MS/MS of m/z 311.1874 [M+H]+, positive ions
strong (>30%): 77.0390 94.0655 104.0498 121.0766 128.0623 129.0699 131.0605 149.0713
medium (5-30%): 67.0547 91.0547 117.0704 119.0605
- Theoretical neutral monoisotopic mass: 310.1794
- Candidate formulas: C18H22N4O (+2.5 ppm), C12H24F2N4O3 (-4.9 ppm), C16H32Cl2O (-9.3 ppm); 23 CHNOPSFCl formulas within 10 ppm
- Give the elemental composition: C18H22N4O
- Moieties: amide, primary amine, benzene ring, pyrrolidine, pyrimidine
- Best-matching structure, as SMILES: CC(C)c1ncncc1C(=O)N1CC(N)C(c2ccccc2)C1
- Instrument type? Bruker timsTOF Pro 2
- CE: 60 eV
- Collision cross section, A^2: 177.2
